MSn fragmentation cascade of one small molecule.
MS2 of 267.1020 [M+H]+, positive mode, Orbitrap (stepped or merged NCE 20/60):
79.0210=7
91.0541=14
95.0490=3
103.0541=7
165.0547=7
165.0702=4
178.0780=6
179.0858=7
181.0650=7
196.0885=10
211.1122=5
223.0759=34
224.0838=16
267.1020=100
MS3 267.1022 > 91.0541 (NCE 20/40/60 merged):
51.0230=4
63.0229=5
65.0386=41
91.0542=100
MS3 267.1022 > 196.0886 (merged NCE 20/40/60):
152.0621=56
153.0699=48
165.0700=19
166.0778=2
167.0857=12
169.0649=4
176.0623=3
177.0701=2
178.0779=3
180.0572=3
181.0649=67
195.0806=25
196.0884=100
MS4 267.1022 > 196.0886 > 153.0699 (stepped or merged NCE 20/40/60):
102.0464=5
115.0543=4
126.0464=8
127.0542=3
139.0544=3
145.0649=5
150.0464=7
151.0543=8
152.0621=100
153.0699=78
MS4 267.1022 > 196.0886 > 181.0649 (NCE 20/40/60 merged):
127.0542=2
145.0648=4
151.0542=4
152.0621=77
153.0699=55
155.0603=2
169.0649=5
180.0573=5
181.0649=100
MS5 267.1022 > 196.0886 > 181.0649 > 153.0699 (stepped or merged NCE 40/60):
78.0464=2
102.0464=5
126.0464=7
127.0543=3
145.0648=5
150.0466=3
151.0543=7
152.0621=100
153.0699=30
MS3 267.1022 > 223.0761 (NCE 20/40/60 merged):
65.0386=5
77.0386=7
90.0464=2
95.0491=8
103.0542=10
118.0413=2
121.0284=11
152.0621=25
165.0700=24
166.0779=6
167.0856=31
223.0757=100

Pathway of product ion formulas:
C17H15O3+ -(C2H4O)-> C15H11O2+
Formula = C17H14O3
Name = 5-Methyl-7-methoxyisoflavone
Smiles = COc1cc(C)c2c(=O)c(-c3ccccc3)coc2c1
